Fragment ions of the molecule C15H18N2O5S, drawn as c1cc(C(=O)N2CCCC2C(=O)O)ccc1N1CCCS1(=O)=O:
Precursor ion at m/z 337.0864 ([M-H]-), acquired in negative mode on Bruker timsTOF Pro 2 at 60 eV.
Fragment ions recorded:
moderate:
104.050 [C7H6N-] / 104.054 / 145.077 [C9H9N2-]
intense:
63.963 [O2S-]
Collision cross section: 184.6
